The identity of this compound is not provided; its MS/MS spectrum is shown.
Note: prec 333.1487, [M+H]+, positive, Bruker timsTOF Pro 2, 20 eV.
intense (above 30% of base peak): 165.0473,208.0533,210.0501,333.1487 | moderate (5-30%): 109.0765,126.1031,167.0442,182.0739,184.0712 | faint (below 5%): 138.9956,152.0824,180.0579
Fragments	208.0533 C11H11ClNO+, 182.0739 C10H13ClN+, 165.0473 C10H10Cl+
Formula	C17H21ClN4O
Smiles	Cn1cc(CCNC(=O)N2CCCC2c2cccc(Cl)c2)cn1
